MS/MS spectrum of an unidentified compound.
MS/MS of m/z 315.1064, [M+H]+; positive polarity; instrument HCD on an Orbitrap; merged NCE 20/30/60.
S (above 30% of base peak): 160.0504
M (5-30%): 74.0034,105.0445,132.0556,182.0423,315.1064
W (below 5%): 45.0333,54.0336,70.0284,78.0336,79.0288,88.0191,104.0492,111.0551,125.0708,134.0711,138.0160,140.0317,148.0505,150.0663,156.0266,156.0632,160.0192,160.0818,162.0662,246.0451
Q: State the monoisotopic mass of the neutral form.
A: 314.0991
Q: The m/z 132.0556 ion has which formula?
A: C7H6N3+
Q: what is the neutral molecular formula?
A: C13H13F3N4O2
Q: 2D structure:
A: n12ccc(N)cc1c(C(=O)N1CCOC(C(F)(F)F)C1)cn2
